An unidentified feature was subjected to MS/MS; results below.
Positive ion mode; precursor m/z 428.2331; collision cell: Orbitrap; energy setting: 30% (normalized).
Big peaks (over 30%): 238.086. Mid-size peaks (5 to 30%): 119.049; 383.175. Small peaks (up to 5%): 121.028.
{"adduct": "[M+H]+", "formula": "C27H29N3O2", "smiles": "Cc1ccccc1C(=O)Nc1ccc(C(=O)N2CCCC(N(C)C)c3ccccc32)cc1", "name": "Mozavaptan"}
